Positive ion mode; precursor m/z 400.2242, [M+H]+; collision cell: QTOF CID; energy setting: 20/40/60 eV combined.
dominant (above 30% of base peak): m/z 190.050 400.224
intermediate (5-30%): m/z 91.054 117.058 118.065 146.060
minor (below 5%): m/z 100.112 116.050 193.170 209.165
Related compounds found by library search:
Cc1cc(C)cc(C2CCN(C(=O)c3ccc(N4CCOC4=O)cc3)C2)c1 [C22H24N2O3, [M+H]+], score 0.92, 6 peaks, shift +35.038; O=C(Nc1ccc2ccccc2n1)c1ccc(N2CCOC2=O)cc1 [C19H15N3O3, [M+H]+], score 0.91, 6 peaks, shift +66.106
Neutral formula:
C22H29N3O4
What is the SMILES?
O=C(c1ccc(N2CCOC2=O)cc1)N1CCC(C(=O)N2CCCCCC2)CC1
